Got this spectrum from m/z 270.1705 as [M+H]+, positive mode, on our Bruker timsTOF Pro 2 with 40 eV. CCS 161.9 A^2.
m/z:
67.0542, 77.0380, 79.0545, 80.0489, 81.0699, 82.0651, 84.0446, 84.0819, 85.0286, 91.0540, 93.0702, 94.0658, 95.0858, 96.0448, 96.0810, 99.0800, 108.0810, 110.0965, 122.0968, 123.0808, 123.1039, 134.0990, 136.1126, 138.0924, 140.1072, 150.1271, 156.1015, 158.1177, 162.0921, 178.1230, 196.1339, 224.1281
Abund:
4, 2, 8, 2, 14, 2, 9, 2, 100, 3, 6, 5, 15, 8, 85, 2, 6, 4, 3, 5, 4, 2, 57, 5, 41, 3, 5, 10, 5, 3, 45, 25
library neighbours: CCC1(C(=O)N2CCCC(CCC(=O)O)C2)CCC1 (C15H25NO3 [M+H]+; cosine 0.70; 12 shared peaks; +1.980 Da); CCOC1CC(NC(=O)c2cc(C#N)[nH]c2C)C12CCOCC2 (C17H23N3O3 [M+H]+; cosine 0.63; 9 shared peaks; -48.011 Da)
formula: C14H23NO4
fragments: 224.1281 C12H18NO3+; 196.1339 C11H18NO2+; 140.1072 C8H14NO+; 136.1126 C9H14N+; 96.0810 C6H10N+; 95.0858 C7H11+; 85.0286 C4H5O2+; 81.0699 C6H9+
neutral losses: C2H6O (ethanol) to 224.1281
groups: carboxylic acid, amide, piperidine
smiles: CCOC1CC1C(=O)N1CCCC(CCC(=O)O)C1
name: 3-[1-(2-ethoxycyclopropanecarbonyl)piperidin-3-yl]propanoic acid
